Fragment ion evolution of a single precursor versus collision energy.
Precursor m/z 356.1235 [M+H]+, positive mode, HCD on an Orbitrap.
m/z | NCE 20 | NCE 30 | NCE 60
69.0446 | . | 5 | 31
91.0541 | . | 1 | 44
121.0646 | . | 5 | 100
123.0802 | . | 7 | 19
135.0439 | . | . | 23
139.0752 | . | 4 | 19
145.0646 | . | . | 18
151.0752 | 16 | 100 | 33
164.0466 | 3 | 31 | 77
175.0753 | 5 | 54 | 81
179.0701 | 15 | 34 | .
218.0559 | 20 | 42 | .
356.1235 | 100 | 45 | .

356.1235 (C18H18N3O5+) is most intense at low collision energy but is overtaken by 121.0646 (C8H9O+) at high collision energy.
1. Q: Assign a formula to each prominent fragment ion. 218.0559 C10H8N3O3+, 179.0701 C10H11O3+, 164.0466 C9H8O3+, 151.0752 C9H11O2+, 139.0752 C8H11O2+, 135.0439 C8H7O2+, 123.0802 C8H11O+, 121.0646 C8H9O+
2. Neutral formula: C18H17N3O5
3. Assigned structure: COc1ccc(OC)c(C(=O)Cn2cccc(-c3nc(C)no3)c2=O)c1
